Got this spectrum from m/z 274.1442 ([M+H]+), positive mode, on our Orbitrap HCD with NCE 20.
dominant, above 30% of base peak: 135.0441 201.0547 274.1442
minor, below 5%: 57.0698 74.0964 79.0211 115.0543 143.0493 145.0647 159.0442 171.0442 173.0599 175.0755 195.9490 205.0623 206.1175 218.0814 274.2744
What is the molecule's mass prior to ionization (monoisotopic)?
273.1365
Which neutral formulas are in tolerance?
C8H21ClFN5O2 (+0.5 ppm), C16H19NO3 (+1.6 ppm), C14H21F2NS (+2.4 ppm); 8 CHNOPSFCl formulas within 5 ppm
Based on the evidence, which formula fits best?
C16H19NO3
Fragmentation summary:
201.0547 C12H9O3+, 173.0599 C11H9O2+, 135.0441 C8H7O2+
Substructure-indicative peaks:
57.0698 = butyl cation
Q: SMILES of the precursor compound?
CC(C)CNC(=O)C=CC=Cc1ccc2c(c1)OCO2
What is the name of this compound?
Piperlonguminine
Documented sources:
Piper longum, Piper retrofractum and others
